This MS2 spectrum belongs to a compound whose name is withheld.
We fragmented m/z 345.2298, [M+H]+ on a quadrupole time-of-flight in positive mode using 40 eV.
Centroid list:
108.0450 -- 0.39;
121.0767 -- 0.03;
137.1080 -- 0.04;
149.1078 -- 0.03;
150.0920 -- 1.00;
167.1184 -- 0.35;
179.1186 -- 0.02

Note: [M+H]+ assumed; M = 345.2298 - 1.0073 = 344.2225 Da.
Elemental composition C19H28N4O2 (+3.8 ppm, RDBE 8), picked from 21 formulas within 10 ppm.
Assign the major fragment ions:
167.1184 C9H15N2O+, loss of C10H14N2O
150.0920 C9H12NO+, loss of C10H17N3O
137.1080 C8H13N2+, loss of C11H16N2O2
108.0450 C6H6NO+, loss of C13H23N3O
For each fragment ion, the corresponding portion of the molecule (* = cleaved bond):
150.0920 *C(=O)c1ccn(C(C)C)c1C
108.0450 *C(=O)c1ccn(*)c1C
Result: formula C19H28N4O2, SMILES n1(C(C)C)ccc(C(=O)NCC2CCOC2c2ccnn2CC)c1C
